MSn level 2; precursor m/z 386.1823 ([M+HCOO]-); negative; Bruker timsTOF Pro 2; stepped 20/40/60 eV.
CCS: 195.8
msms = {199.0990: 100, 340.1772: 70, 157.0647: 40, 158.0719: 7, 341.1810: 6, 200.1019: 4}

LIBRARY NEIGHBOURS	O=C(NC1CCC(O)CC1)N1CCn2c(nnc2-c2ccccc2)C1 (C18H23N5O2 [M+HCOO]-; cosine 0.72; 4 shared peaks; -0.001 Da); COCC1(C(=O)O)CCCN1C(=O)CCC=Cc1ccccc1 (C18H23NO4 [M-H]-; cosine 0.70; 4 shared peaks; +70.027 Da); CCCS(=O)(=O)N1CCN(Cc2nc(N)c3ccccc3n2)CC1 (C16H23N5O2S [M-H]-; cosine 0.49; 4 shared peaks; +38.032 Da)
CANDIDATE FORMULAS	C18H23N5O2 (-3.2 ppm), C16H22F3N5 (+4.0 ppm), C15H32FNO2S2 (-5.1 ppm), C11H25F2N7OS (+9.3 ppm); 30 CHNOPSFCl formulas within 10 ppm
FORMULA	C18H23N5O2
FRAGMENTS	340.1772 C18H22N5O2-, 199.0990 C11H11N4-
SMILES	COC1(CNC(=O)N2CCn3c(nnc3-c3ccccc3)C2)CCC1
NAME	N-[(1-methoxycyclobutyl)methyl]-3-phenyl-5H,6H,7H,8H-[1,2,4]triazolo[4,3-a]pyrazine-7-carboxamide
